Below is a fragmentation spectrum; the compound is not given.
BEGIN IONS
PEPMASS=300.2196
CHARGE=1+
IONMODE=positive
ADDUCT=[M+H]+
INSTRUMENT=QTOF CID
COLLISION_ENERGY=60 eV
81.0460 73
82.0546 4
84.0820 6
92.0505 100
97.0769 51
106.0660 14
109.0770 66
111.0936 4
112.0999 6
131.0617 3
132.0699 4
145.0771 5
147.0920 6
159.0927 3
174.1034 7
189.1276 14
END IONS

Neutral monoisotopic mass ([M+H]+): 300.2196 - 1.0073 = 299.2123 Da
Candidates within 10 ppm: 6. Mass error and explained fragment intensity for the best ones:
C14H26FN5O +0.6 ppm, 90%
C17H25N5 +4.4 ppm, 100%
C14H29N5S -6.8 ppm, 89%
Most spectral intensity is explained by C17H25N5; it sits at +4.4 ppm with RDBE 8.
Reading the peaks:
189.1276 C11H15N3+, loss of C6H11N2
174.1034 C10H12N3+, loss of C7H14N2
109.0770 C6H9N2+, loss of C11H17N3
106.0660 C7H8N+, loss of C10H18N4
97.0769 C5H9N2+, loss of C12H17N3
92.0505 C6H6N+, loss of C11H20N4
81.0460 C4H5N2+, loss of C13H21N3
Fragments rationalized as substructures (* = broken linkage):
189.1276 *N1CCN(Cc2cccnc2)CC1C
174.1034 *C1CN(Cc2cccnc2)CCN1*
109.0770 *Cc1nccn1CC
97.0769 *c1nccn1CC
The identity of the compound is CCn1ccnc1CN1CCN(Cc2cccnc2)CC1C, formula C17H25N5.
